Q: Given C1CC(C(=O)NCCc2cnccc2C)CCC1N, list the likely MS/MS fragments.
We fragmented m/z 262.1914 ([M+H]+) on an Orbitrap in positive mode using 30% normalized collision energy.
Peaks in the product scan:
# M/Z	Rel. Int.	Ion
137.1071	1.00	C8H13N2+
245.1648	0.84	C15H21N2O+
120.0805	0.59	C8H10N+
126.0910	0.38	C7H12NO+
262.1915	0.33	C15H24N3O+
83.0852	0.07	C6H11+
135.0550	0.05
81.0696	0.04	C6H9+
